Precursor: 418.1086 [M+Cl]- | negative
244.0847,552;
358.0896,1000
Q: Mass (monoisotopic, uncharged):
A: 383.1394
Q: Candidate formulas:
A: C12H26N5O5PS (-0.1 ppm), C19H18FN5O3 (-0.4 ppm), C15H27Cl2F4NO (-3.6 ppm); 49 CHNOPSFCl formulas within 5 ppm
Q: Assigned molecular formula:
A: C19H18FN5O3
Q: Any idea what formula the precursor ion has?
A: C19H18ClFN5O3-
Q: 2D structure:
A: n1cn(CC(=O)NCCn2nc(-c3ccc(F)cc3)ccc2=O)c(=O)cc1C
Q: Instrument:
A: Orbitrap ID-X
Q: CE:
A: stepped or merged NCE 15/20/60
